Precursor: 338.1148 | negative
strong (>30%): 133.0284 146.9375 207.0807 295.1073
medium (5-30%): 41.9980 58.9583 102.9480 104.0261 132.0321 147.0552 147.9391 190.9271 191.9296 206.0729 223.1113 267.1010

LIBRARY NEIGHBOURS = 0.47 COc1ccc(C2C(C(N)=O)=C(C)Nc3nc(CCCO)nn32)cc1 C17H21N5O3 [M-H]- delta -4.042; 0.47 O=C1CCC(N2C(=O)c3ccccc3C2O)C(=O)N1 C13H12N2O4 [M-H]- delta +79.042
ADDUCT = [M-H]-
CANDIDATE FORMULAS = C18H17N3O4 (+0.5 ppm), C16H22NO5P (-4.4 ppm), C19H18FN3S (+4.5 ppm); 32 CHNOPSFCl formulas within 5 ppm
FORMULA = C18H17N3O4
NEUTRAL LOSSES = CHNO (isocyanic acid) to 295.1073
SMILES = COc1ccc(C(CC2OC(=O)c3ccccc32)=NNC(N)=O)cc1
INSTRUMENT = Orbitrap ID-X
COLLISION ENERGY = stepped or merged NCE 15/20/60
